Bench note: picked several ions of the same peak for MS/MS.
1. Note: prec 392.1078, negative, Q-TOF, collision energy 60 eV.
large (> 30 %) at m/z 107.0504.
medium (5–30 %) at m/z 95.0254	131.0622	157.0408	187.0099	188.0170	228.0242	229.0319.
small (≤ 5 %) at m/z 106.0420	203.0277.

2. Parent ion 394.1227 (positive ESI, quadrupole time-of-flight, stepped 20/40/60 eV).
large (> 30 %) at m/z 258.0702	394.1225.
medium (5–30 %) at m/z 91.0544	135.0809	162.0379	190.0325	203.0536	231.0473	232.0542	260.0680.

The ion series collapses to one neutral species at 393.1151 from 392.1078 as [M-H]-, 393.1154 from 394.1227 as [M+H]+.
Formula	C21H19N3O3S
Fragments	from the [M+H]+ precursor, 258.0702 C13H12N3OS+; 232.0542 C11H10N3OS+; 135.0809 C9H11O+; 91.0544 C7H7+
Smiles	Cc1cccc(OC(C)C(=O)Nc2nc(-c3ccc4c(c3)CC(=O)N4)cs2)c1
